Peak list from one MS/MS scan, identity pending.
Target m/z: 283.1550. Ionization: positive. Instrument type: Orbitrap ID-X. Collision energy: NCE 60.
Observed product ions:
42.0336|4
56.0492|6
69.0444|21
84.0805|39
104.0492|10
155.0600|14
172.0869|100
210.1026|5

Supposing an [M+H]+ ion, M works out to 283.1550 - 1.0073 = 282.1477 Da.
Formula: C16H18N4O, -1.2 ppm, RDBE 10 (one of 10 candidates at 5 ppm).
Assigned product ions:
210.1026 C13H12N3+, loss of C3H7NO
172.0869 C10H10N3+, loss of C6H9NO
155.0600 C10H7N2+, loss of C6H12N2O
84.0805 C5H10N+, loss of C11H9N3O
69.0444 C3H5N2+, loss of C13H14N2O
56.0492 C3H6N+, loss of C13H13N3O
42.0336 C2H4N+, loss of C14H15N3O
Putative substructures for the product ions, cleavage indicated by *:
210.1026 *CCC(*)Nc1ccnc(-c2ccccc2)n1
172.0869 *Nc1ccnc(-c2ccccc2)n1
155.0600 *c1ccnc(-c2ccccc2)n1
56.0492 *CCCN*
Candidate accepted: C1CCNC(=O)C(Nc2ccnc(-c3ccccc3)n2)C1, C16H18N4O.
